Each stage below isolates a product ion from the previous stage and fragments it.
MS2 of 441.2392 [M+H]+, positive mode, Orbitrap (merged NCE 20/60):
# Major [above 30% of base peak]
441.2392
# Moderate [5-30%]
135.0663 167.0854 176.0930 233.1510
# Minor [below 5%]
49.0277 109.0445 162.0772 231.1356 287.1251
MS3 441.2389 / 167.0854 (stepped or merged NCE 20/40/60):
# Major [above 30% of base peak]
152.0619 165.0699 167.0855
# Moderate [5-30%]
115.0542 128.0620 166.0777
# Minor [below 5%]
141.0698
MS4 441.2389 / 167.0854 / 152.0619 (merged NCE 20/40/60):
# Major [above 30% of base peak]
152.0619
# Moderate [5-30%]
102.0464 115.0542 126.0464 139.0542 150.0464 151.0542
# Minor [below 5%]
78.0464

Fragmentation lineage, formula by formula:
C26H29N6O+, minus C13H18N6O gives C13H11+, minus CH3 gives C12H8+
Which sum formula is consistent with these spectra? C26H28N6O
Top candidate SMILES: Cc1nnc2ccc(N3CCCN(C(=O)CC(c4ccccc4)c4ccccc4)CC3)nn12
